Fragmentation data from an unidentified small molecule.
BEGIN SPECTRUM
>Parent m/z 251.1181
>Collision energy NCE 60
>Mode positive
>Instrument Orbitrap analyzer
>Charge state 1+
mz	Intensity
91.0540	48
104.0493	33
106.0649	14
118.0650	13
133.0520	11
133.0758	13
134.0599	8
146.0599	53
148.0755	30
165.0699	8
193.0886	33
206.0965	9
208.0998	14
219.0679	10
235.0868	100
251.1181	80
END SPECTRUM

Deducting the [M+H]+ adduct from the precursor gives 251.1181 - 1.0073 = 250.1108 Da.
Candidate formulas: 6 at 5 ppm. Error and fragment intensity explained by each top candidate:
C8H16ClFN6 -0.3 ppm, 49%
C16H14N2O +0.8 ppm, 100%
C6H12F2N8O +2.4 ppm, 100%
C13H15FN2O2 -3.7 ppm, 85%
Parsimony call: C16H14N2O (+0.8 ppm, RDBE 11) beats C6H12F2N8O, which covers the fragments equally but needs more heteroatom kinds.
Candidate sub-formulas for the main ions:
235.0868 C15H11N2O+, loss of CH4
219.0679 C15H9NO+, loss of CH6N
208.0998 C14H12N2+, loss of C2H3O
133.0758 C8H9N2+, loss of C8H6O
91.0540 C7H7+, loss of C9H8N2O; benzyl/tropylium
Possible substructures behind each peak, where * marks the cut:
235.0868 *n1c(Cc2ccccc2)nc(=O)c2ccccc21
91.0540 *Cc1ccccc1
NP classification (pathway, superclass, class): Alkaloids / Anthranilic acid alkaloids / Quinazoline alkaloids
Here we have Arborine, C16H14N2O, whose SMILES is n1c(Cc2ccccc2)n(C)c2ccccc2c1=O.
